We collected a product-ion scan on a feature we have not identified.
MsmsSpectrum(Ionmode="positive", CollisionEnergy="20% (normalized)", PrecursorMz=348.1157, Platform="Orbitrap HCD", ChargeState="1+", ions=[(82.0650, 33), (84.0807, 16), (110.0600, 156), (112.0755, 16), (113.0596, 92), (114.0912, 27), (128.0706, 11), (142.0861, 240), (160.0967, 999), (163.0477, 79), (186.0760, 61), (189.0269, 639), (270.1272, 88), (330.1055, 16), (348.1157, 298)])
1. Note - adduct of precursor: [M+H]+
2. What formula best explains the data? C14H16F3N3O4
3. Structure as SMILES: COCC1(C(=O)O)CCN(C(=O)Nc2ccc(C(F)(F)F)nc2)C1
